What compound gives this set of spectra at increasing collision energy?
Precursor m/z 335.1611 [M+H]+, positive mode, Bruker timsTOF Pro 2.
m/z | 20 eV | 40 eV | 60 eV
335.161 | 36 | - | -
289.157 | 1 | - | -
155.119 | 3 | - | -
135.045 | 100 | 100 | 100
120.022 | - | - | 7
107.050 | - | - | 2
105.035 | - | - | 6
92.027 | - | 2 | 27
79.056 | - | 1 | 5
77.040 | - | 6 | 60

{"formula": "C17H22N2O5", "smiles": "COc1ccccc1C(=O)N1CCN(C2(C(=O)O)CCOC2)CC1"}
